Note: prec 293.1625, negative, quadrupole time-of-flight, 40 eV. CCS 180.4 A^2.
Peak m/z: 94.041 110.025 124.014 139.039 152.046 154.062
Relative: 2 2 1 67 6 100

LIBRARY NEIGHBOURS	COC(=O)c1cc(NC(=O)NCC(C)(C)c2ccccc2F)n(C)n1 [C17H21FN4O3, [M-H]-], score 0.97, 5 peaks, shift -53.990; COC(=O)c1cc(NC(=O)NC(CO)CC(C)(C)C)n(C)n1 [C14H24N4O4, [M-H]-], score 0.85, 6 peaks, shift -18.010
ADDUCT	[M-H]-
FORMULA	C14H22N4O3
PRECURSOR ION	C14H21N4O3-
SMILES	COC(=O)c1cc(NC(=O)NCC2(C(C)C)CC2)n(C)n1
